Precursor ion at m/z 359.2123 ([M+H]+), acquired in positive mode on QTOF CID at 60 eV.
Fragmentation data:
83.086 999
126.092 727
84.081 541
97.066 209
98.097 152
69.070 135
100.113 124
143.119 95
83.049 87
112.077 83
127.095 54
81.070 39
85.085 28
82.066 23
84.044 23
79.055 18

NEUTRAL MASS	358.2039
FRAGMENTS	126.092 C7H12NO+, 98.097 C6H12N+, 97.066 C6H9O+, 84.081 C5H10N+, 83.086 C6H11+
FORMULA	C16H30N4O3S
RDBE	4
GROUPS	sulfonamide; urea; piperidine; piperazine
SMILES	CC1CCN(C(=O)N2CCN(S(=O)(=O)N3CCCCC3)CC2)CC1
NAME	1-(4-methylpiperidine-1-carbonyl)-4-(piperidine-1-sulfonyl)piperazine
